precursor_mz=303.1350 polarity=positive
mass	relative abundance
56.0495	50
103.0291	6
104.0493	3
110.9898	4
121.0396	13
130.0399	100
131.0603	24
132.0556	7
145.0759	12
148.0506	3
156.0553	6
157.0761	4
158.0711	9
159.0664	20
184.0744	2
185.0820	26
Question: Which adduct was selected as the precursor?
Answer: [M+H]+
Question: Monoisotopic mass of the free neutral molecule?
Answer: 302.1280
Question: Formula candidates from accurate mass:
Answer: C17H14N6 (-0.9 ppm), C14H23O5P (-1.9 ppm), C8H23ClN6O2S (-4.8 ppm); 20 CHNOPSFCl formulas within 5 ppm
Question: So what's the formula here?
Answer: C17H14N6
Question: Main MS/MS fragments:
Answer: 185.0820 C10H9N4+, 159.0664 C8H7N4+, 131.0603 C8H7N2+, 130.0399 C7H4N3+, 56.0495 C3H6N+
Question: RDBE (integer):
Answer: 14
Question: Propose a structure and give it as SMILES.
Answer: n1ccc2c(N3CC(n4cnc5ccccc54)C3)ncnc2c1
Question: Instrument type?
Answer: Orbitrap ID-X
Question: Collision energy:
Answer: 60% (normalized)
